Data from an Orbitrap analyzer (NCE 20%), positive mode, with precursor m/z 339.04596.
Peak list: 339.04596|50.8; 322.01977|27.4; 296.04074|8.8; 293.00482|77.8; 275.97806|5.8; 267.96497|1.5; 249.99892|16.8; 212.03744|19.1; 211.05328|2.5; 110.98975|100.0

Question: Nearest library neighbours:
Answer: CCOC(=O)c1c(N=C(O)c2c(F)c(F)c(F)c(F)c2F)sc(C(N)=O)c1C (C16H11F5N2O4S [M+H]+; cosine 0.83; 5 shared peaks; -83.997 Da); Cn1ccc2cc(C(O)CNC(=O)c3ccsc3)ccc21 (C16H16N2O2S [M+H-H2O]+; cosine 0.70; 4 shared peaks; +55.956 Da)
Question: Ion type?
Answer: [M+H]+
Question: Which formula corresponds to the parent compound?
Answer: C14H14N2O4S2
Question: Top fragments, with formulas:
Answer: 322.01977 C14H12NO4S2+, 293.00482 C12H9N2O3S2+, 249.99892 C11H8NO2S2+, 212.03744 C9H10NO3S+, 110.98975 C5H3OS+
Question: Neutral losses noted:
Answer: H3N (ammonia) to 322.01977, C2H6O (ethanol) to 293.00482
Question: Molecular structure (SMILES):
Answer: CCOC(=O)c1c(NC(=O)c2cccs2)sc(C(N)=O)c1C
